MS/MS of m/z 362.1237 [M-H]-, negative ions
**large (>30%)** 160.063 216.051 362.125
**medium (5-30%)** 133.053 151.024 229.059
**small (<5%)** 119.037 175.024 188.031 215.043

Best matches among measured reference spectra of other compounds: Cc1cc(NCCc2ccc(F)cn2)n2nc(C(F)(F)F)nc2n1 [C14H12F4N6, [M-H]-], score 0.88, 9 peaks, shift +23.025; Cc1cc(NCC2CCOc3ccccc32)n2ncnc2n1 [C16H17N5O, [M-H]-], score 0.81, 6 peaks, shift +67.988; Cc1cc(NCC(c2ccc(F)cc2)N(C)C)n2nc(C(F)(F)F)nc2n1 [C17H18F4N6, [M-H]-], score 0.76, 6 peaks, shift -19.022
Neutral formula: C17H16F3N5O
Which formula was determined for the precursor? C17H15F3N5O-
Interpret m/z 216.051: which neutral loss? C10H10O
Structure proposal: Cc1cc(NCC2CCOc3ccccc32)n2nc(C(F)(F)F)nc2n1
MS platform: Bruker timsTOF Pro 2
CE: 20/40/60 eV combined
Collision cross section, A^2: 186.7
